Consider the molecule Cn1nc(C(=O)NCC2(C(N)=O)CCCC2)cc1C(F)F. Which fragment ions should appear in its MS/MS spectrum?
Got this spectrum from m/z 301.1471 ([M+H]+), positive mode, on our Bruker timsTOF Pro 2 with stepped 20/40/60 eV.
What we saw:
159.037 100
284.122 38
256.126 18
176.063 17
81.071 7
79.054 3
81.044 2
189.068 2
